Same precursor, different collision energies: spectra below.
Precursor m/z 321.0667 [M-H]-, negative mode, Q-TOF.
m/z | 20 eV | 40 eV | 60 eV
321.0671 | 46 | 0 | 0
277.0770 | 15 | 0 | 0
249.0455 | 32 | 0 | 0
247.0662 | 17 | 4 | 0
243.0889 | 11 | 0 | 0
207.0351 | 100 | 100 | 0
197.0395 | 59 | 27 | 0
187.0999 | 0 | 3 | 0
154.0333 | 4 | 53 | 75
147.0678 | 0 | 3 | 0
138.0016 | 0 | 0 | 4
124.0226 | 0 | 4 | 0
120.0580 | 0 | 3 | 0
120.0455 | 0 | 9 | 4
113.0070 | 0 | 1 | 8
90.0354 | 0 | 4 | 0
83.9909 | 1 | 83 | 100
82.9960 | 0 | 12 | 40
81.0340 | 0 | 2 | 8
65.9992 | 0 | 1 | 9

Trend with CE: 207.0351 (C8H7N4OS-) dominant early, 83.9909 (C3H2NS-) dominant late.
What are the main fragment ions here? 277.0770 C12H13N4O2S-; 249.0455 C10H9N4O2S-; 247.0662 C11H11N4OS-; 207.0351 C8H7N4OS-; 197.0395 C8H9N2O2S-; 154.0333 C7H8NOS-; 83.9909 C3H2NS-
Formula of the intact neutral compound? C13H14N4O4S
Structure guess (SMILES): O=C(O)Cn1ccc(NC(=O)c2csc(C3CCCO3)n2)n1
Identity: 2-{3-[2-(oxolan-2-yl)-1,3-thiazole-4-amido]-1H-pyrazol-1-yl}acetic acid
